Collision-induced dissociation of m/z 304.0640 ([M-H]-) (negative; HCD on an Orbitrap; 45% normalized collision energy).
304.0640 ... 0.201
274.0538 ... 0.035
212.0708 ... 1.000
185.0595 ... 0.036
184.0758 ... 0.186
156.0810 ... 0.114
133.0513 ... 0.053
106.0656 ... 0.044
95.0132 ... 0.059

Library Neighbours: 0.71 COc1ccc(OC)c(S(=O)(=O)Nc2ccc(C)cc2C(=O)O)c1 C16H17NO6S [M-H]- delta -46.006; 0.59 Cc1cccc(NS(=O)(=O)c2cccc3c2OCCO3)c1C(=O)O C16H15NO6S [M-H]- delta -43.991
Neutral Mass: 305.0722
Formula: C15H15NO4S
Fragments: 274.0538 C14H12NO3S-, 106.0656 C7H8N-
Neutral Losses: CH2O (formaldehyde) to 274.0538
Smiles: Cc1cccc(NS(=O)(=O)c2ccc3c(c2)OCCO3)c1
Name: N-(3-methylphenyl)-2,3-dihydro-1,4-benzodioxine-6-sulfonamide
